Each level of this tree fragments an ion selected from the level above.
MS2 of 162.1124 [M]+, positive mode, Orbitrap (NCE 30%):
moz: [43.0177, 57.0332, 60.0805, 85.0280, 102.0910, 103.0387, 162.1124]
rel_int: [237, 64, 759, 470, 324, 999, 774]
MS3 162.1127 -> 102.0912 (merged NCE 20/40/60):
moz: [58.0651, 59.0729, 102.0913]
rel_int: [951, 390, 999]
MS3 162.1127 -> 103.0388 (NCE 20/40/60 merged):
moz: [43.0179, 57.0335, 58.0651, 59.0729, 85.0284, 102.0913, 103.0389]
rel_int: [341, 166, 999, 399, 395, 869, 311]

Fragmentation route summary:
C7H16NO3+ -(C2H4O2)-> C5H12NO+
C7H16NO3+ -(C3H9N)-> C4H7O3+
Q: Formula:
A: C7H16NO3+
Q: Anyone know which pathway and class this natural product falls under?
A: Fatty acids; Fatty esters
Q: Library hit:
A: L-carnitine
Q: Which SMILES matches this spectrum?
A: C[N+](C)(C)CC(O)CC(=O)O
Q: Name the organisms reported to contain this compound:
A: Homo sapiens, Caenorhabditis elegans
